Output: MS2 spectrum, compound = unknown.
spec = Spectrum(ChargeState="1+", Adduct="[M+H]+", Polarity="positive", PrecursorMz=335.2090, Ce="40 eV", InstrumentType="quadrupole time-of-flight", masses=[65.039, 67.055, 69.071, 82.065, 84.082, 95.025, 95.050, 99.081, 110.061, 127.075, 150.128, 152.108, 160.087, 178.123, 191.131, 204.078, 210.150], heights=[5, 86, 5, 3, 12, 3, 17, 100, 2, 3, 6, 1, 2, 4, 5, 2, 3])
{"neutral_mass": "334.2005", "precursor_ion": "C17H27N4O3+", "fragments": "191.131 C10H15N4+; 150.128 C10H16N+; 99.081 C6H11O+; 95.050 C6H7O+; 84.082 C5H10N+; 69.071 C5H9+; 67.055 C5H7+; 65.039 C5H5+", "diagnostic_ions": "84.082 = tetrahydropyridinium (piperidine type)", "formula": "C17H26N4O3", "rdbe": "7", "groups": "amide, methoxy, piperidine, pyrazole", "smiles": "CNC(=O)c1ccn(C2CCCN(C(=O)C3(COC)CCC3)C2)n1"}
